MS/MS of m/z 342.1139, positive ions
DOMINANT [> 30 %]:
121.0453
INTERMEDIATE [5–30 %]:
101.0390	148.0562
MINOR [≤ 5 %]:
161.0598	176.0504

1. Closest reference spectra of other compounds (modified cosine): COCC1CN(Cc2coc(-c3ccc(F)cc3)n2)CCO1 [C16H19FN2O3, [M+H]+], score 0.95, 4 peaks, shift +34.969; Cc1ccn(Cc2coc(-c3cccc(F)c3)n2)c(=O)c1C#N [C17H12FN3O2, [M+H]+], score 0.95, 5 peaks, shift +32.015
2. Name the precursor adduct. [M+H]+
3. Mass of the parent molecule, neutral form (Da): 341.1063
4. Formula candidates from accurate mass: C19H16FNO4 (+0.8 ppm), C13H20N5O2PS (-2.7 ppm), C14H16F5NO3 (+4.7 ppm); 73 CHNOPSFCl formulas within 10 ppm
5. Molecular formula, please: C19H16FNO4
6. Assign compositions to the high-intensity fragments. 176.0504 C10H7FNO+; 148.0562 C9H7FN+; 101.0390 C8H5+
7. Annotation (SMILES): O=C(O)CCc1ccc(OCc2coc(-c3cccc(F)c3)n2)cc1
8. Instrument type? Bruker timsTOF Pro 2
9. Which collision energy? 40 eV
10. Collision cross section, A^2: 170.5
